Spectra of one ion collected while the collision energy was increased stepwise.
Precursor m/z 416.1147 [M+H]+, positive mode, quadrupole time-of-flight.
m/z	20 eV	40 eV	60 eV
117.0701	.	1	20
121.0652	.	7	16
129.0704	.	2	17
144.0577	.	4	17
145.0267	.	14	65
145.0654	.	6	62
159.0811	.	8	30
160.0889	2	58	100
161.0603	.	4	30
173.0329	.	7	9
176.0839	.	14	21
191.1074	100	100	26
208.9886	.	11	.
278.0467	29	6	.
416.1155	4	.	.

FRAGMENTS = 278.0467 C11H11F3NO2S+, 208.9886 C7H4F3O2S+, 145.0267 C7H4F3+, 129.0704 C10H9+, 121.0652 C8H9O+, 117.0701 C9H9+
FORMULA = C19H20F3NO4S
SMILES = COc1ccc(C2CCCN2S(=O)(=O)c2ccc(C(F)(F)F)cc2)cc1OC
